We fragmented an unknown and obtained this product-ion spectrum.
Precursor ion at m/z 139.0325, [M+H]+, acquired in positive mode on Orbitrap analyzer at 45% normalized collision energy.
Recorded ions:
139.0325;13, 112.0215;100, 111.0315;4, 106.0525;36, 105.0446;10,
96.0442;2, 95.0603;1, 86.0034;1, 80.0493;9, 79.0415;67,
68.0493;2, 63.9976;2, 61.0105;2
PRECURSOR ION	C6H7N2S+
FRAGMENTS	80.0493 C5H6N+, 79.0415 C5H5N+
FORMULA	C6H6N2S
CLASS	Pyridines and derivatives
GROUPS	pyridine
SMILES	C(N)(=S)c1ccncc1
NAME	Thioisonicotinamide
